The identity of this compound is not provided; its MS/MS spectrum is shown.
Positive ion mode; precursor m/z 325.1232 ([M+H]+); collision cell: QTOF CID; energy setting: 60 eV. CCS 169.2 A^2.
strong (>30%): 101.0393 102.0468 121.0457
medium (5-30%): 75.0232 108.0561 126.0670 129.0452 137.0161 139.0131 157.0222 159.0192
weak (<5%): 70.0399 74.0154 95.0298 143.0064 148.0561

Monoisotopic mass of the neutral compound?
324.1153
What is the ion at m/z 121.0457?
C8H6F+
Molecular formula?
C15H18ClFN4O
Substructure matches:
tertiary amine, benzene ring, morpholine, aryl fluoride, aryl chloride
Structure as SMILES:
Fc1cccc(Cl)c1CCN1CCOC(Cn2cncn2)C1
